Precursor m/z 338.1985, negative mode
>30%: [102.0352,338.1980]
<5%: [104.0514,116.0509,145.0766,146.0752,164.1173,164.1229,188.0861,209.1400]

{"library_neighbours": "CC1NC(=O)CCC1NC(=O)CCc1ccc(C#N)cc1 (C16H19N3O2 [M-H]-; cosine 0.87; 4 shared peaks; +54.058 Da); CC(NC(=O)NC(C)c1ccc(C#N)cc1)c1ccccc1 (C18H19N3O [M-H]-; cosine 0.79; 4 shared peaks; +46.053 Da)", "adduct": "[M-H]-", "neutral_mass": "339.2059", "candidate_formulas": "C19H25N5O (-0.4 ppm), C16H26FN5O2 (-3.8 ppm), C12H30N5O4P (+6.6 ppm), C13H27F2N5O3 (-7.1 ppm), C19H30FNOS (+7.6 ppm); 20 CHNOPSFCl formulas within 10 ppm", "formula": "C19H25N5O", "smiles": "CCc1nn(C)c(CC)c1CNC(=O)NC(C)c1ccc(C#N)cc1", "instrument": "Bruker timsTOF Pro 2", "collision_energy": "20/40/60 eV combined", "ccs": "189.0"}
